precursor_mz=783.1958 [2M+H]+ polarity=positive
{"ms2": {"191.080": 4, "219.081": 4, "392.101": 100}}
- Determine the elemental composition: C14H16F3N5O3S
- Proposed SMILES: CCOC(=O)c1nnc(NC(=O)Cc2c(C)nn(CC(F)(F)F)c2C)s1
- Which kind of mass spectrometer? Bruker timsTOF Pro 2
- Energy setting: stepped 20/40/60 eV
- Collision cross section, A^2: 258.0
